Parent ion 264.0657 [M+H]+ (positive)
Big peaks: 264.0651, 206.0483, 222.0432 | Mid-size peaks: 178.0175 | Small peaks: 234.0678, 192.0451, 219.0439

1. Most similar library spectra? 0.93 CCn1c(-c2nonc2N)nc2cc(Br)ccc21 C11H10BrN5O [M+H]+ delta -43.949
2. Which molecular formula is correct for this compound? C11H10ClN5O
3. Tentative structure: CCn1c(-c2nonc2N)nc2ccc(Cl)cc21
4. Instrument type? Bruker timsTOF Pro 2
5. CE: 20 eV
6. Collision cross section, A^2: 155.9
